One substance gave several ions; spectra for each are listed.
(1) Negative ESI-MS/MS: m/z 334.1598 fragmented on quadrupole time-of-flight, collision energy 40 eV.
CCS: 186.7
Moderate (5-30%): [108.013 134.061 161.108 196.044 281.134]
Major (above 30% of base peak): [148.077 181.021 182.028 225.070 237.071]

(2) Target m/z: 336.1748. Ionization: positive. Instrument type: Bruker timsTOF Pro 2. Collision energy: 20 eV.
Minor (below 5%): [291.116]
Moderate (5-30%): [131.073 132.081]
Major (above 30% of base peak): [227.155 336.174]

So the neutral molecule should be 335.1671 from 334.1598 as [M-H]-, 335.1675 from 336.1748 as [M+H]+.
{"formula": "C17H25N3O2S", "fragments": "from the [M-H]- precursor, 237.071 C11H13N2O2S-, 225.070 C10H13N2O2S-, 182.028 C8H8NO2S-, 181.021 C8H7NO2S-, 108.013 C2H6NO2S-", "name": "1-(4-cyano-2,2-dimethylbutyl)-N-ethyl-2,3-dihydro-1H-indole-6-sulfonamide", "smiles": "CCNS(=O)(=O)c1ccc2c(c1)N(CC(C)(C)CCC#N)CC2"}
